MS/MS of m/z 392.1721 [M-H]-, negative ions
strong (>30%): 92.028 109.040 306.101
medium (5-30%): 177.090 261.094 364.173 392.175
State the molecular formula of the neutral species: C21H23N5O3. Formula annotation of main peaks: 306.101 C16H12N5O2-; 109.040 C5H5N2O-. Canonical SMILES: Cc1ccc(-n2nc(C)cc2NC(=O)c2cccc(OCC3CCCO3)c2)nn1. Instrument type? Bruker timsTOF Pro 2. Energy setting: 40 eV. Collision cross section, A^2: 202.6.
